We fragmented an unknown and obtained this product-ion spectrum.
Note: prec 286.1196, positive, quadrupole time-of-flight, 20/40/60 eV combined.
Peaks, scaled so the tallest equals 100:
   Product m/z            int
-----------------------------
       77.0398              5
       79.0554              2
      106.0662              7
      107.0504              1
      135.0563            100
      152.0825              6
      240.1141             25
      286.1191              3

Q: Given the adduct [M+H]+, what is the neutral mass? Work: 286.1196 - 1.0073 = 285.1123 Da.
Candidates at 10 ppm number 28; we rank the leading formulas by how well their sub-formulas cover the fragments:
C12H16FN3O4 -0.6 ppm, 100%
C15H15N3O3 +3.4 ppm, 100%
C9H16N7O2P +7.1 ppm, 100%
C8H12FN9O2 +8.9 ppm, 100%
Fragments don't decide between C15H15N3O3 and C12H16FN3O4 here. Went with C15H15N3O3 (+3.4 ppm, RDBE 10).
Main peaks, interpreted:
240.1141 C14H14N3O+, loss of formic acid (or H2O + CO) (CH2O2)
152.0825 C7H10N3O+, loss of C8H6O2
135.0563 C7H7N2O+, loss of C8H9NO2
106.0662 C7H8N+, loss of C8H8N2O3
77.0398 C6H5+, loss of C9H11N3O3; phenyl
Output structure O=C(NC(C(=O)O)c1ccccc1)c1n[nH]c2c1CCC2, formula C15H15N3O3.
